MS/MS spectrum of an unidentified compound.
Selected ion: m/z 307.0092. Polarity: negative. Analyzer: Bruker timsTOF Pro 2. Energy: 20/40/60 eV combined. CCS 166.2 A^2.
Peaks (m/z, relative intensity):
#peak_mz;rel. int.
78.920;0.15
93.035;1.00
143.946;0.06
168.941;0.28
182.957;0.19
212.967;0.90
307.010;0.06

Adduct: [M-H]-
Formula: C13H13BrN2O2
Smiles: O=C(NCCOc1ccccc1)c1cc(Br)c[nH]1
